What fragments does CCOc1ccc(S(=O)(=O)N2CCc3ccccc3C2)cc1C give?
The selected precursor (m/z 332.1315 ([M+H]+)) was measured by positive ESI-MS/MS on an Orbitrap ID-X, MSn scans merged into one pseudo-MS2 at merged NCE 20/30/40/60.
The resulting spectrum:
peak_mz = [332.132, 199.042, 153.091, 151.075, 132.081, 125.060, 123.044, 91.054, 79.054, 78.046, 65.039]
rel_int = [18, 100, 19, 18, 35, 15, 18, 53, 22, 15, 17]
assignment = ["C18H22NO3S+", "C9H11O3S+", "", "", "C9H10N+", "", "", "C7H7+", "C6H7+", "C6H6+", ""]
